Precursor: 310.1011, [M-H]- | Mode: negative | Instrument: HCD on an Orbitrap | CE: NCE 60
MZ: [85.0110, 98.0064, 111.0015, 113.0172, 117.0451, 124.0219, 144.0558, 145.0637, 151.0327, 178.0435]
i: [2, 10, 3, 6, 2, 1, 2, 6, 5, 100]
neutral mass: 311.1092
candidate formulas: C17H17N3OS (-2.8 ppm), C9H19ClFN7S (-3.7 ppm), C11H22ClN3O3S (+4.3 ppm), C10H22N3O4PS (+4.9 ppm); 23 CHNOPSFCl formulas within 5 ppm
formula: C17H17N3OS
precursor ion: C17H16N3OS-
fragments: 178.0435 C8H8N3S-, 151.0327 C7H7N2S-
groups: amide, benzene ring, thiophene, pyrazole
smiles: Cc1sc(-c2ccn[nH]2)cc1NC(=O)CCc1ccccc1
name: N-[2-METHYL-5-(1H-PYRAZOL-5-YL)THIOPHEN-3-YL]-3-PHENYLPROPANAMIDE
